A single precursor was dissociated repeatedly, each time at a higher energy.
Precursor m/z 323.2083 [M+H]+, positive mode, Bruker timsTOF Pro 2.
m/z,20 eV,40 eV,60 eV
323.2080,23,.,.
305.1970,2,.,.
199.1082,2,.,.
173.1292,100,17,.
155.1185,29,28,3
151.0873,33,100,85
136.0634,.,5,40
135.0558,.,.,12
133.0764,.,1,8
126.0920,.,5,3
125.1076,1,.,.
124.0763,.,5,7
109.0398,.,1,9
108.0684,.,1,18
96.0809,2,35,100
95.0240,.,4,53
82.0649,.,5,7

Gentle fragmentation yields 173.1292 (C8H17N2O2+) as the main ion, while stronger fragmentation makes 96.0809 (C6H10N+) the main ion.
1. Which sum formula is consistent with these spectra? C16H26N4O3
2. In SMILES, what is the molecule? CNC(=O)CC1(O)CCCN(C(=O)c2c[nH]nc2C(C)(C)C)C1
